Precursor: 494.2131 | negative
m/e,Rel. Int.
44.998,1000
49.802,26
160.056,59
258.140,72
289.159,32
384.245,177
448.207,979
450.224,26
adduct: [M+HCOO]-
candidate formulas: C23H32FN3O3S (+0.1 ppm), C18H39Cl2FN3O2P (+1.8 ppm), C25H33ClFNO3 (+3.6 ppm); 70 CHNOPSFCl formulas within 5 ppm
formula: C23H32FN3O3S
fragments: 448.207 C23H31FN3O3S-, 384.245 C23H31FN3O-, 258.140 C15H17FN3-
smiles: CCCC(CCC)C(=O)N1CCCN(C2=NS(=O)(=O)C(c3ccc(F)cc3)=C2C)CC1
name: 1-{4-[5-(4-FLUOROPHENYL)-4-METHYL-1,1-DIOXIDO-3-ISOTHIAZOLYL]-1,4-DIAZEPAN-1-YL}-2-PROPYL-1-PENTANONE
instrument: Orbitrap ID-X
collision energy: NCE 15%
